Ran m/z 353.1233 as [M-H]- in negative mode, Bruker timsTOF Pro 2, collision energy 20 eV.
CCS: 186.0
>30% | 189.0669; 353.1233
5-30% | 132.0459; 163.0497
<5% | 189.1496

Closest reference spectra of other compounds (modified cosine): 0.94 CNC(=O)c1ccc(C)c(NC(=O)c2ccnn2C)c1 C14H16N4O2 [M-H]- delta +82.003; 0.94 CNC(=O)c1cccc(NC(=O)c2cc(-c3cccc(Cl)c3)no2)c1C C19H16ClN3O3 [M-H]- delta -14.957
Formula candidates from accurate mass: C16H17F3N4O2 (+0.6 ppm), C10H23Cl2F3N6 (-2.1 ppm), C17H22O8 (-2.5 ppm), C11H18ClF3N8 (+3.0 ppm), C15H19FN4O5 (-9.5 ppm); 81 CHNOPSFCl formulas within 10 ppm
Empirical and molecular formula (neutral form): C16H17F3N4O2
State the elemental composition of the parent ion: C16H16F3N4O2-
Interpreted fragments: 189.0669 C10H9N2O2-; 163.0497 C6H6F3N2-; 132.0459 C8H6NO-
What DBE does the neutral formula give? 9
Proposed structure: CCn1cc(C(=O)Nc2cc(C(=O)NC)ccc2C)c(C(F)(F)F)n1
Substance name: 1-ethyl-N-[2-methyl-5-(methylcarbamoyl)phenyl]-3-(trifluoromethyl)-1H-pyrazole-4-carboxamide
